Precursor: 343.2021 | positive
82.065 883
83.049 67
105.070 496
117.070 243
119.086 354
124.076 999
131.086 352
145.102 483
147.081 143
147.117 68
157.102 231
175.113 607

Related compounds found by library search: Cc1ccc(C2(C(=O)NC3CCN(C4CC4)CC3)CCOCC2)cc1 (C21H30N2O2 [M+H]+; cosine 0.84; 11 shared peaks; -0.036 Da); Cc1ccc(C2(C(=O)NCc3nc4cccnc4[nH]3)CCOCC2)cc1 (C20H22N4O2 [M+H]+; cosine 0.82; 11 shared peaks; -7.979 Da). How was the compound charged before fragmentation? [M+H]+. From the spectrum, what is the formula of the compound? C20H26N2O3. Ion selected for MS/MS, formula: C20H27N2O3+. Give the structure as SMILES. Cc1ccc(C2(C(=O)NC(C)c3c(C)noc3C)CCOCC2)cc1. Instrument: Bruker timsTOF Pro 2. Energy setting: 40 eV. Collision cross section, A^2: 179.1.
